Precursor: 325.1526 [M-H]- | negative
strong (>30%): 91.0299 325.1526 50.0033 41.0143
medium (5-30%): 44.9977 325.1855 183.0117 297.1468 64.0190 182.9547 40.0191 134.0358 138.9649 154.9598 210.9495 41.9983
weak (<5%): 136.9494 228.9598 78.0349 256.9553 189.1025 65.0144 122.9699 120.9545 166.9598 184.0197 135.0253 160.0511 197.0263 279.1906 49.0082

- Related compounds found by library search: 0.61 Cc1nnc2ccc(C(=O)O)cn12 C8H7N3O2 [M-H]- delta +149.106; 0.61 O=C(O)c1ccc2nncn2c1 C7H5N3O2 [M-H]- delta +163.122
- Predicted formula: C15H18N8O
- What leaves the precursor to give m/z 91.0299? C10H14N6O
- Which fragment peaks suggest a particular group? 41.9983 = cyanate
- Functional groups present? amide, tertiary amine, pyridine, pyrrolidine, imidazole
- Connectivity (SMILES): CN1CC(NC(=O)c2ccn3nnnc3c2)C(c2cncn2C)C1
- Which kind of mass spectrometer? Orbitrap ID-X, MSn scans merged into one pseudo-MS2
- Collision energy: NCE 20/30/40/60 merged
